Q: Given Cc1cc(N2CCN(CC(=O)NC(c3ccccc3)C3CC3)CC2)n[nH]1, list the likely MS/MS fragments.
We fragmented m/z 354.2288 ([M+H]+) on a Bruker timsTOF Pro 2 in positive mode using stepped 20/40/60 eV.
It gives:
Intense (>30%)	91.0553 [C7H7+] 131.0865 [C10H11+] 354.2297 [C20H28N5O+]
Moderate (5-30%)	115.0551 [C9H7+] 116.0630 [C9H8+] 129.0707 [C10H9+] 164.1067 [C10H14NO+] 179.1301 [C9H15N4+]
Faint (<5%)	103.0550 [C8H7+] 136.0876 [C7H10N3+] 149.0832 [C7H9N4+] 222.1360 [C10H16N5O+]
CCS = 195.8
